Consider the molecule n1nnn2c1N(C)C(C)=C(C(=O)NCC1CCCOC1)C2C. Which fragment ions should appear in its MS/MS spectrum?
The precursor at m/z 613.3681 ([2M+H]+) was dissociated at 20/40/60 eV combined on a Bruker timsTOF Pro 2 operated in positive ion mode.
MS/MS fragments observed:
STRONG	307.188 [C14H23N6O2+]
MEDIUM	81.071 [C6H9+] 94.065 [C6H8N+] 136.085 136.089 138.069 138.104 192.089 [C8H10N5O+] 211.146 [C11H19N2O2+]
